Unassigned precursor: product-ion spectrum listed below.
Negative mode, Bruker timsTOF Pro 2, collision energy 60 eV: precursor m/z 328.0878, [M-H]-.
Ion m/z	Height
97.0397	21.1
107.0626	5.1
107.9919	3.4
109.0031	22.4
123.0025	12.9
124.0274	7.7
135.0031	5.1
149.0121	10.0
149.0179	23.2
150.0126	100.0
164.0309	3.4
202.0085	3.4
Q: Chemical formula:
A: C15H15N5O2S
Q: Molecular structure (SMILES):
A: Cc1nocc1NC(=O)C1CCCN1c1ncnc2sccc12
Q: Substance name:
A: N-(3-methyl-1,2-oxazol-4-yl)-1-{thieno[2,3-d]pyrimidin-4-yl}pyrrolidine-2-carboxamide
